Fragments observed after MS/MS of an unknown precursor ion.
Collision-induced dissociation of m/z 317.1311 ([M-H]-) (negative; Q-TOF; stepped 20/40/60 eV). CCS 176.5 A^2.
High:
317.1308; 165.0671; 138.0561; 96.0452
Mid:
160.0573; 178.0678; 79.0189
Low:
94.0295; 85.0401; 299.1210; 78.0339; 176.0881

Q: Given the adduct [M-H]-, what is the neutral mass? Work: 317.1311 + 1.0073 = 318.1384 Da.
Mass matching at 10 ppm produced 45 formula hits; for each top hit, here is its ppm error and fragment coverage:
C10H19FN8OS -0.9 ppm, 100%
C17H19FN2O3 +1.3 ppm, 100%
C17H22N2O2S -5.7 ppm, 100%
C10H16F2N8O2 +6.1 ppm, 100%
C12H22N4O4S +6.9 ppm, 100%
The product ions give C17H19FN2O3 and C17H22N2O2S the same support; formula: C17H19FN2O3 (+1.3 ppm, RDBE 9).
Main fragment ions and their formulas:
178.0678 C10H9FNO-, loss of C7H9NO2
165.0671 C8H9N2O2-, loss of C9H9FO
160.0573 C10H7FN-, loss of C7H11NO3
138.0561 C7H8NO2-, loss of C10H10FNO
96.0452 C5H6NO-, loss of C12H12FNO2
The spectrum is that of 2-[2-(3-fluorophenyl)-4-hydroxypyrrolidin-1-yl]-N-[(furan-2-yl)methyl]acetamide, C17H19FN2O3, SMILES O=C(CN1CC(O)CC1c1cccc(F)c1)NCc1ccco1.
